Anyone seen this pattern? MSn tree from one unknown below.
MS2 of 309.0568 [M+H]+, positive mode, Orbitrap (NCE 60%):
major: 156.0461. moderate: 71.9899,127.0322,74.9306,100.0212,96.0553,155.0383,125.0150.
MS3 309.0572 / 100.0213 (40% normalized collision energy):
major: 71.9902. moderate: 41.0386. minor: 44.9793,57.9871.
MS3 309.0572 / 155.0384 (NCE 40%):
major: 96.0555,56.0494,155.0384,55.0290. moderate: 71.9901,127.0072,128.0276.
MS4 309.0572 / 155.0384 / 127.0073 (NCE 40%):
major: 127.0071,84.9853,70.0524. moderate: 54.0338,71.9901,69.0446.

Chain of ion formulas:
C13H14ClN4OS+, minus C8H7ClO gives C5H7N4S+, minus C2H4 gives C3H3N4S+
From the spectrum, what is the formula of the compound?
C13H13ClN4OS
Assigned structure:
O=C(CSC1=NNC2=NCCCN21)c1ccc(Cl)cc1
